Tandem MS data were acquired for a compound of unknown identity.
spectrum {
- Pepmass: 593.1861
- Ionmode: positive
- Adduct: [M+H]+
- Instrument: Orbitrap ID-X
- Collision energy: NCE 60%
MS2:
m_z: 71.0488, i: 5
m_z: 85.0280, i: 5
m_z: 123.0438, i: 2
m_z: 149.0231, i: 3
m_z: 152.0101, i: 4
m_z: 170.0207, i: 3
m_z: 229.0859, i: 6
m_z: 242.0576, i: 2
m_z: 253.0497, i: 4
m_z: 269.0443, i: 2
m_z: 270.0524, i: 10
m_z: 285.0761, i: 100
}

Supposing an [M+H]+ ion, M works out to 593.1861 - 1.0073 = 592.1788 Da.
Got 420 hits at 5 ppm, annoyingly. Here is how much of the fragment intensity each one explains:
C25H27ClF6N6O2 0.0 ppm, 100%
C29H31ClF2N2O7 +0.1 ppm, 100%
C28H31F3N4O3S2 -0.2 ppm, 100%
C28H32O14 -0.6 ppm, 100%
Candidate C28H32O14 preferred (-0.6 ppm, RDBE 13); candidates such as C25H27ClF6N6O2 achieve the same coverage only with more heteroatom kinds.
Annotated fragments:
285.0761 C16H13O5+, loss of C12H20O9
270.0524 C15H10O5+, loss of C13H23O9
253.0497 C15H9O4+, loss of C13H24O10
152.0101 C7H4O4+, loss of C21H29O10
149.0231 C8H5O3+, loss of C20H28O11
85.0280 C4H5O2+, loss of C24H28O12
71.0488 C4H7O+, loss of C24H26O13
Cleavage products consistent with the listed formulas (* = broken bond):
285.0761 *Oc1cc(O)c2c(=O)c(-c3ccc(OC)cc3)coc2c1
270.0524 *Oc1ccc(-c2coc3cc(O*)cc(O)c3c2=O)cc1
85.0280 *C(C)C(O)C(*)O
It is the C28H32O14 compound drawn as COc1ccc(-c2coc3cc(OC4OC(COC5OC(C)C(O)C(O)C5O)C(O)C(O)C4O)cc(O)c3c2=O)cc1.
Can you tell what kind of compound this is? Isoflavonoid O-glycosides
